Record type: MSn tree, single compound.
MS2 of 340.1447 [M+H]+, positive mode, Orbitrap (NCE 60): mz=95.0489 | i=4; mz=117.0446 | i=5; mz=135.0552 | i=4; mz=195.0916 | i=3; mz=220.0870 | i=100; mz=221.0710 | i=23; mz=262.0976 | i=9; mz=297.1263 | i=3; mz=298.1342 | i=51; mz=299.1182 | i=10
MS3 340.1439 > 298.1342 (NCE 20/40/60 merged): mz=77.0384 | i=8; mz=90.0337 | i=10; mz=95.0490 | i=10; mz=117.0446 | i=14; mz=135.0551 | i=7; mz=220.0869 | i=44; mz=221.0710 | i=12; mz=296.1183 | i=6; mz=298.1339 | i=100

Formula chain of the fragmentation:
C22H18N3O+ -(C2H2O)-> C20H16N3+
FORMULA	C22H17N3O
SMILES	CC(=O)Nc1ccc2nc(-c3ccccc3)c(-c3ccccc3)nc2c1
